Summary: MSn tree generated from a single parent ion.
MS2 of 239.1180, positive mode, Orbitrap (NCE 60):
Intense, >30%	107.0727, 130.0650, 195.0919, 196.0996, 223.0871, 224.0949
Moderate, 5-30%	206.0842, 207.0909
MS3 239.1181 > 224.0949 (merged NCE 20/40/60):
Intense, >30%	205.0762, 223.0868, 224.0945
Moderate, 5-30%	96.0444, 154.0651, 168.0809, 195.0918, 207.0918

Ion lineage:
C15H15N2O+ -(CH3)-> C14H12N2O+
How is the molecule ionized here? [M+H]+
What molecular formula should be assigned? C15H14N2O
What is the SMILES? Cc1cc(C)c(C=C2C(=O)Nc3ccccc32)[nH]1
Proposed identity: Semaxanib
